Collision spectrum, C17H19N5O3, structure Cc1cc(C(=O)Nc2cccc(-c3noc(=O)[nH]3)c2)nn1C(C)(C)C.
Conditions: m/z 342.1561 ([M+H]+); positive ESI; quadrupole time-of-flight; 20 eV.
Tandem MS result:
# Strong, over 30%
109.040 [C5H5N2O+] 286.094 [C13H12N5O3+]
# Medium, 5 to 30%
165.103 [C9H13N2O+]
# Weak, up to 5%
242.105 [C12H12N5O+]
